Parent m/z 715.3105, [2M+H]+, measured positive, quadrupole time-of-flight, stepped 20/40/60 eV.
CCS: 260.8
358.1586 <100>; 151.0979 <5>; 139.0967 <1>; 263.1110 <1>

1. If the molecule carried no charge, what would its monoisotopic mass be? 357.1525
2. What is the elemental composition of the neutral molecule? C14H18F3N7O
3. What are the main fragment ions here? 151.0979 C7H11N4+
4. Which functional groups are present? amide; tertiary amine; pyrazole; trifluoromethyl
5. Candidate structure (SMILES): Cc1cc(NC(=O)C2Cn3c(C)nnc3CN2C)nn1CC(F)(F)F
